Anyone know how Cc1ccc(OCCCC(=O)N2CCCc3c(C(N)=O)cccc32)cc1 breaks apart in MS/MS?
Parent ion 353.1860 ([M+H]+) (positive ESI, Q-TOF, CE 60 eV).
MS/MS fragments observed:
masses = np.array([106.0656, 130.0656, 132.0445, 142.0654, 157.0401, 158.0605, 175.0507, 199.0872])
heights = np.array([62, 82, 43, 47, 63, 47, 100, 68])
ion = ["C7H8N+", "C9H8N+", "C8H6NO+", "C10H8N+", "C9H5N2O+", "C10H8NO+", "C9H7N2O2+", "C12H11N2O+"]
